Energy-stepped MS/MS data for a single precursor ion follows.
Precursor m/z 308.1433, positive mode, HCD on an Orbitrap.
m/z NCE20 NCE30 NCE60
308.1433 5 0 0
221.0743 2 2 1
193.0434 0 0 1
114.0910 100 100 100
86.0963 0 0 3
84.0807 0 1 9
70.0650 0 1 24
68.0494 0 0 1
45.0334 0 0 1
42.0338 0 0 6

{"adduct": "[M+H]+", "formula": "C15H21N3O2S", "class": "Benzimidazoles", "smiles": "CCOc1ccc2nc(SCCN3CCOCC3)[nH]c2c1", "name": "Fabomotizole"}
